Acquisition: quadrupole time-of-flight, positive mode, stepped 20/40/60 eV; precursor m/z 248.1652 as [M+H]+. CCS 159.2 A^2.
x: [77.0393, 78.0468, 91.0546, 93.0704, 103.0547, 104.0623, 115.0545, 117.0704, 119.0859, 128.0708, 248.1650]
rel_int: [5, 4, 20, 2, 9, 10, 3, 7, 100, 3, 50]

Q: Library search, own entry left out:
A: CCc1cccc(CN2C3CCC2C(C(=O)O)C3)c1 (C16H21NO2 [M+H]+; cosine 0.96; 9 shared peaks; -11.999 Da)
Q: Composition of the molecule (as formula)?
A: C15H21NO2
Q: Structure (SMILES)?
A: CCc1cccc(CN2CCC(C(=O)O)CC2)c1
